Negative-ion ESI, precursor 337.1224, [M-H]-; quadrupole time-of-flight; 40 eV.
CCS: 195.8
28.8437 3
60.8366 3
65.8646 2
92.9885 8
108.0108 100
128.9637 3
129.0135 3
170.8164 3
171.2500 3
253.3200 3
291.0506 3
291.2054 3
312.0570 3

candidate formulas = C16H22N2O4S (-1.0 ppm), C18H23ClO4 (+3.5 ppm), C19H21F3S (-5.7 ppm), C19H18N2O4 (+8.9 ppm); 67 CHNOPSFCl formulas within 10 ppm
formula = C16H22N2O4S
smiles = CNS(=O)(=O)CC(=O)NC1c2ccccc2CC12CCOCC2
